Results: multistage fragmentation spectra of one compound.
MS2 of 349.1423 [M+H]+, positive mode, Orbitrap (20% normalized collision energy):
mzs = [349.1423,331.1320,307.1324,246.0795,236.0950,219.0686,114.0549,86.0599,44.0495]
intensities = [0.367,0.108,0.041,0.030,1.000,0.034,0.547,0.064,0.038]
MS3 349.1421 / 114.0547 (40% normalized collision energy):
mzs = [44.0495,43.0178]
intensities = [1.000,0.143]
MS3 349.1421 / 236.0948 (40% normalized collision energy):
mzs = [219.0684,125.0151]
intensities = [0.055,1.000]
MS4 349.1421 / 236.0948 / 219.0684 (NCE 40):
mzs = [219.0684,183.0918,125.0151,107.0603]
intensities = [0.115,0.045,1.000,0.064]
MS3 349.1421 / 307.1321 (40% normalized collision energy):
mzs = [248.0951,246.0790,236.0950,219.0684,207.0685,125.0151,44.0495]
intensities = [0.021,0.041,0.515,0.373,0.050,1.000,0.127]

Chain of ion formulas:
C17H22ClN4O2+, minus C12H14ClN3 gives C5H8NO2+
C17H22ClN4O2+, minus C5H7NO2 gives C12H15ClN3+, minus H3N gives C12H12ClN2+
C17H22ClN4O2+, minus C2H2O gives C15H20ClN4O+
{"formula": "C17H21ClN4O2", "smiles": "CC(=O)N(C)CC(=O)NCCc1cn(Cc2ccc(Cl)cc2)cn1"}
